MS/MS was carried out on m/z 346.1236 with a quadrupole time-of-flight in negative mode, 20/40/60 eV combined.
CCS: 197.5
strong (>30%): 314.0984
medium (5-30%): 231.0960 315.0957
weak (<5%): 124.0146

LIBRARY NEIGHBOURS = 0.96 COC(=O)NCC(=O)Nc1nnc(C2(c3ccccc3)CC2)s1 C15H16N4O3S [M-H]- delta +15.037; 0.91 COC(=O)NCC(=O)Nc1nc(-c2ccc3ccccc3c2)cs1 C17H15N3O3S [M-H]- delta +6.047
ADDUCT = [M-H]-
FORMULA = C17H21N3O3S
PRECURSOR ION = C17H20N3O3S-
FRAGMENTS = 314.0984 C16H16N3O2S-, 231.0960 C13H15N2S-
RDBE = 9
SMILES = COC(=O)NCC(=O)Nc1nc(-c2ccc(C(C)(C)C)cc2)cs1
